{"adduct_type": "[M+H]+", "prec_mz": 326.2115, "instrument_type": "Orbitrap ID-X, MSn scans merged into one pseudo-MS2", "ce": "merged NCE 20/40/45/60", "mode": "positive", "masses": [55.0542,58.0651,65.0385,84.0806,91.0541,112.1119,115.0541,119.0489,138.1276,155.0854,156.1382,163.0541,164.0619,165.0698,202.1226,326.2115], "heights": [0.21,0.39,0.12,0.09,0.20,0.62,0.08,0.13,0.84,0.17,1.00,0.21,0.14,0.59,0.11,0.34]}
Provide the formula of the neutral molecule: C21H27NO2. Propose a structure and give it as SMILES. c1(-c2ccccc2OCC(O)CN2CCCCCC2)ccccc1.
